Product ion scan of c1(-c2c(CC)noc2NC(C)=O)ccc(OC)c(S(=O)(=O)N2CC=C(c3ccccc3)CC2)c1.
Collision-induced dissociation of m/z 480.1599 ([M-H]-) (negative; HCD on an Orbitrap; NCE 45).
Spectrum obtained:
Large at m/z 183.9833 217.0981 223.0306 253.0049.
Medium at m/z 41.9983 63.9622 108.0214 118.0297 120.0216 155.9885 162.0557 174.0921 181.9915 202.0745 229.0982 257.0936 259.1088 339.0813.
